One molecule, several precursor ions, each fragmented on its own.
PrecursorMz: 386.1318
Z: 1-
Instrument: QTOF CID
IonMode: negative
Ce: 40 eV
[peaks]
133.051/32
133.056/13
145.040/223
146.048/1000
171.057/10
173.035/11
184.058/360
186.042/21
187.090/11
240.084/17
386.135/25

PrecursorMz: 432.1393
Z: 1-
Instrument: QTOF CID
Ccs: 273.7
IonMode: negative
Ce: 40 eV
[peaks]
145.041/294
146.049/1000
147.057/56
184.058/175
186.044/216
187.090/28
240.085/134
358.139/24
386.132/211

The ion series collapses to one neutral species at 387.1391 from 386.1318 as [M-H]-, 387.1411 from 432.1393 as [M+HCOO]-.
Question: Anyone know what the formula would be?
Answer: C20H19F2N3O3
Question: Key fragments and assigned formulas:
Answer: from the [M-H]- precursor, 184.058 C9H8F2NO-, 146.048 C8H6N2O-, 145.040 C8H5N2O-
Question: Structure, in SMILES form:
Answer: O=C1Cc2cc(NC3CCCN(c4ccc(OC(F)F)cc4)C3=O)ccc2N1
